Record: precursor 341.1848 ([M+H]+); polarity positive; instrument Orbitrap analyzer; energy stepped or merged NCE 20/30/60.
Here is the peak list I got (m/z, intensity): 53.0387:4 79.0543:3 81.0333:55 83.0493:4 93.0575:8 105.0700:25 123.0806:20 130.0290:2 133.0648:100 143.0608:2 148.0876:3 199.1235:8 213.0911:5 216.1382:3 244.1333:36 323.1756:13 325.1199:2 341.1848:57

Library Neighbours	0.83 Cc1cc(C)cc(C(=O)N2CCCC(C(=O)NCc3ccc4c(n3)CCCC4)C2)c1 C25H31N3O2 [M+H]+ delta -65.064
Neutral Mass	340.1787
Formula	C20H24N2O3
Fragments	323.1756 C20H23N2O2+; 244.1333 C15H18NO2+; 133.0648 C9H9O+; 105.0700 C8H9+; 81.0333 C5H5O+
Smiles	Cc1cc(C)cc(C(=O)N2CCCC(C(=O)NCc3ccco3)C2)c1
Name	1-(3,5-DIMETHYLBENZOYL)-N-[(FURAN-2-YL)METHYL]PIPERIDINE-3-CARBOXAMIDE
